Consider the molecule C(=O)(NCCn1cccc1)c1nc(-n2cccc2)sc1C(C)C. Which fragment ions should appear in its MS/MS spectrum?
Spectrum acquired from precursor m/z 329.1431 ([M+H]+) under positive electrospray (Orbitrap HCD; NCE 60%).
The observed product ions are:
intense (30-100%):
191.0634 [C10H11N2S+], 99.0258
moderate (5-30%):
110.0055, 218.0745 [C11H12N3S+], 126.0367 [C6H8NS+], 65.0382 [C5H5+], 124.0211 [C6H6NS+], 94.0647 [C6H8N+], 201.0479 [C11H9N2S+], 109.0102 [C6H5S+], 58.9947, 262.1003 [C13H16N3OS+]
